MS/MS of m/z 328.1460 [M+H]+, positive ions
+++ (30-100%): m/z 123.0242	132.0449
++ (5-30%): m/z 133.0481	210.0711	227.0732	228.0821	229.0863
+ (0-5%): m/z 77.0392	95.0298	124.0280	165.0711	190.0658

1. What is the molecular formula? C18H18FN3O2
2. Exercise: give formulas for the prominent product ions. 228.0821 C14H11FNO+; 210.0711 C14H9FN+; 132.0449 C8H6NO+; 123.0242 C7H4FO+
3. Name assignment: N-(3-{[(cyclopropylcarbamoyl)amino]methyl}phenyl)-4-fluorobenzamide
4. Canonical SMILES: c1(NC(=O)c2ccc(F)cc2)cccc(CNC(=O)NC2CC2)c1
5. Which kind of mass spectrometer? Bruker timsTOF Pro 2
6. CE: 40 eV
7. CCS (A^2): 178.5
